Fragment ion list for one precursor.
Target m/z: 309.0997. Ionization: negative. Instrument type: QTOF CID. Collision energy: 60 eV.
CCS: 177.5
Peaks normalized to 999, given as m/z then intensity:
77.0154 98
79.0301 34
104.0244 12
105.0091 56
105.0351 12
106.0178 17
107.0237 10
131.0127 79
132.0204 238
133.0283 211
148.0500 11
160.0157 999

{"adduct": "[M-H]-", "formula": "C16H14N4O3", "smiles": "Cc1noc2ncc(NC(=O)CNC(=O)c3ccccc3)cc12"}
